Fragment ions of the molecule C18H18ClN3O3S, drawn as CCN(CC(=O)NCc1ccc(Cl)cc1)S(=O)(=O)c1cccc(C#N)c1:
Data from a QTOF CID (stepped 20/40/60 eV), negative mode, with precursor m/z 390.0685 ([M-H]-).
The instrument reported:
102.035/86; 117.046/100; 125.016/5; 145.077/14; 156.034/4; 159.094/3; 165.998/38; 185.070/4; 208.054/52; 209.039/28; 241.054/22; 298.077/12; 326.107/68
CCS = 194.2
